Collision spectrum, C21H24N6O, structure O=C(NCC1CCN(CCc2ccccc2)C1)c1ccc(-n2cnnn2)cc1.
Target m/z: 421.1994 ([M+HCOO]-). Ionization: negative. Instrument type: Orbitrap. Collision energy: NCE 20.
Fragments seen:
'375.194' '100' (C21H23N6O-)
'44.998' '14'
'347.187' '8'
'271.130' '3' (C13H15N6O-)
'243.124' '2' (C13H15N4O-)
